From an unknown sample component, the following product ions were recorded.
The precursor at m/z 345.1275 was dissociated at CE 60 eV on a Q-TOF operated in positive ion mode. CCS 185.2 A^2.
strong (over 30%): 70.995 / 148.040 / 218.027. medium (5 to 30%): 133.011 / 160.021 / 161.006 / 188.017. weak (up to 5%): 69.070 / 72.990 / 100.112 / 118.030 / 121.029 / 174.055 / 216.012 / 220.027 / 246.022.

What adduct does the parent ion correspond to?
[M+H]+
Formula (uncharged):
C18H20N2O3S
Any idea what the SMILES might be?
CN(C(=O)Cc1csc(-c2ccc3c(c2)OCO3)n1)C1CCCC1
